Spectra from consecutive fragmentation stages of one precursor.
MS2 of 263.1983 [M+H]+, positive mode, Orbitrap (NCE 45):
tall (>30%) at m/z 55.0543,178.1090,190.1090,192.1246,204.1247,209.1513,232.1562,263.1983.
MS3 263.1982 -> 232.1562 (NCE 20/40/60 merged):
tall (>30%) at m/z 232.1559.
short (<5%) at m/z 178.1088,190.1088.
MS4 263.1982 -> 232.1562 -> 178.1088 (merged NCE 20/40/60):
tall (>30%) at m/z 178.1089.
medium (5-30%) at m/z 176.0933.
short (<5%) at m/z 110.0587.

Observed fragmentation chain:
C13H23N6+ -(CH5N)-> C12H18N5+ -(C4H6)-> C8H12N5+
Formula: C13H22N6
Name: Adriforant
Smiles: c1(N)nc(NCC2CC2)cc(N2CCC(NC)C2)n1
